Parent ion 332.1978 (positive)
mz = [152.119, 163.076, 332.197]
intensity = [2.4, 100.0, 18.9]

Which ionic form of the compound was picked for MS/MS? [M+H]+
Assigned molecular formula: C18H25N3O3
Major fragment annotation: 163.076 C10H11O2+
SMILES: C1(N2CCNC2=O)CCN(C(=O)c2cc(C)c(OC)c(C)c2)CC1
MS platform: Bruker timsTOF Pro 2
CE: 20 eV
CCS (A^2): 181.4
